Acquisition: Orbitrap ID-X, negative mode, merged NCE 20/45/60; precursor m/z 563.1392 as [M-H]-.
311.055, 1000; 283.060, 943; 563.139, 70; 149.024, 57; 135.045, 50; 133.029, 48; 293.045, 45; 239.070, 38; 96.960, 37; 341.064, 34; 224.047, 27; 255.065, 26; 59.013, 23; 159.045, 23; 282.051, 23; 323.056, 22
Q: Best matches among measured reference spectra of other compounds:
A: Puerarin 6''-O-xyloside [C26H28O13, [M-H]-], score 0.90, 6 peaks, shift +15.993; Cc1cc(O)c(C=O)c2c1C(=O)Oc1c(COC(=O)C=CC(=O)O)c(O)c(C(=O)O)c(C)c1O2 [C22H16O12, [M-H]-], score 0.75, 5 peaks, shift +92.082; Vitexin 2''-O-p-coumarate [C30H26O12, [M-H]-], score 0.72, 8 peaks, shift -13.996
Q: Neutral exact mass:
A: 564.1479
Q: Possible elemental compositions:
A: C13H30Cl2F3N10O5P (-0.5 ppm), C26H28O14 (-2.5 ppm), C29H31Cl2FO6 (-3.0 ppm); 386 CHNOPSFCl formulas within 5 ppm
Q: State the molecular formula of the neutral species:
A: C26H28O14
Q: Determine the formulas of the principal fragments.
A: 311.055 C17H11O6-; 283.060 C16H11O5-; 149.024 C8H5O3-; 135.045 C8H7O2-; 133.029 C8H5O2-
Q: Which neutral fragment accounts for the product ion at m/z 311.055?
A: C9H16O8
Q: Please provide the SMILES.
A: O=c1c(-c2ccc(O)cc2)coc2c(C3OC(CO)C(O)C(OC4OCC(O)C(O)C4O)C3O)c(O)cc(O)c12
